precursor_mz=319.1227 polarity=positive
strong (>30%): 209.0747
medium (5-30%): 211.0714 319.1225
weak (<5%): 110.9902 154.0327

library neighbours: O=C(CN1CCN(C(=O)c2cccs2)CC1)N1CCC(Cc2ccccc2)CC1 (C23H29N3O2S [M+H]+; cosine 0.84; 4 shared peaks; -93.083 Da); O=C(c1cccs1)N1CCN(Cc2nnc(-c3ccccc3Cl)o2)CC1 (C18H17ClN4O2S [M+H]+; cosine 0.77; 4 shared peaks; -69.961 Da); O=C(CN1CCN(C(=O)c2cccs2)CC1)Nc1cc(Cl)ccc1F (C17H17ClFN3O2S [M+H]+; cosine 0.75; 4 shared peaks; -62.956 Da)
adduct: [M+H]+
candidate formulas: C15H18N4O2S (+1.2 ppm), C12H16F6N2O (-4.0 ppm), C11H20F2O8 (+8.8 ppm); 58 CHNOPSFCl formulas within 10 ppm
formula: C15H18N4O2S
fragments: 209.0747 C10H13N2OS+
smiles: c1(C(=O)N2CCN(Cc3nnc(C4CC4)o3)CC2)ccsc1
instrument: Bruker timsTOF Pro 2
collision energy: 20 eV
ccs: 177.8
